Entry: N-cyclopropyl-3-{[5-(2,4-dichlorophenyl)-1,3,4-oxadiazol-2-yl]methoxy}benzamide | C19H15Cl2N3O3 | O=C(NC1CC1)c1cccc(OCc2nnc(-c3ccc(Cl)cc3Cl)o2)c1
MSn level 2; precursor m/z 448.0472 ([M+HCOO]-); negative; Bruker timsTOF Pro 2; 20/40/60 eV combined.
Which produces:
INTENSE [30-100%]	366.0650 [C19H13ClN3O3-], 402.0417 [C19H14Cl2N3O3-]
MODERATE [5-30%]	176.0714 [C10H10NO2-], 201.0684
FAINT [0-5%]	118.0297 [C7H4NO-], 201.0633, 367.0744 [C19H14ClN3O3-], 403.0386
CCS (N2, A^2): 199.6
